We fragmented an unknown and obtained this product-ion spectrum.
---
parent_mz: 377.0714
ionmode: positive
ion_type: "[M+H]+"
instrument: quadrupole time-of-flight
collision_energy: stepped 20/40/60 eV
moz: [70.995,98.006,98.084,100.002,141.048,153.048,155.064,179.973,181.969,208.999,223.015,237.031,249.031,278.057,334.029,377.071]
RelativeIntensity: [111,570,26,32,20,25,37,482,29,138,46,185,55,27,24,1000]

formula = C14H15F3N4OS2
smiles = O=C(c1csc(C(F)(F)F)n1)N1CCCN(Cc2cscn2)CC1
